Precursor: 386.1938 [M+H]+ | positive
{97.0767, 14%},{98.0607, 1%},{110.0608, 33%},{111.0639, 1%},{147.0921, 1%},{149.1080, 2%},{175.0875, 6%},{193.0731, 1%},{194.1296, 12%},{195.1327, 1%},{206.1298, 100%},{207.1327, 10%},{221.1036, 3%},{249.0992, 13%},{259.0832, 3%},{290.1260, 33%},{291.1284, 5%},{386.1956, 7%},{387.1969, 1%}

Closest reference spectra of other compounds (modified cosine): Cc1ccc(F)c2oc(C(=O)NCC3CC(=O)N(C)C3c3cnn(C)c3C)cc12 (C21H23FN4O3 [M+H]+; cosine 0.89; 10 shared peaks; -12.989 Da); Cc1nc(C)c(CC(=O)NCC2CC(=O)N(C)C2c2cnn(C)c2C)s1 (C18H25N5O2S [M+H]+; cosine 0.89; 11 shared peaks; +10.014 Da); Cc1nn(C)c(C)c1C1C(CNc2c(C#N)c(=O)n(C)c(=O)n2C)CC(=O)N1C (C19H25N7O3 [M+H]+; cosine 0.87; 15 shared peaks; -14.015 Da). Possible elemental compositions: C18H23N7O3 (+0.7 ppm), C13H23F4N7O2 (+4.1 ppm), C20H29F2NO2S (-5.7 ppm), C22H27NO5 (-6.2 ppm); 66 CHNOPSFCl formulas within 10 ppm. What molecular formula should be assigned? C18H23N7O3. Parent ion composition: C18H24N7O3+. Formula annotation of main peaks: 290.1260 C13H16N5O3+, 249.0992 C11H13N4O3+, 206.1298 C11H16N3O+, 110.0608 C6H8NO+, 97.0767 C5H9N2+. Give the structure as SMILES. Cc1c(C2C(CNc3c(C#N)c(=O)n(C)c(=O)n3C)CC(=O)N2C)cnn1C. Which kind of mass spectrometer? Bruker timsTOF Pro 2. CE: 20 eV. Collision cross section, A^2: 188.5.
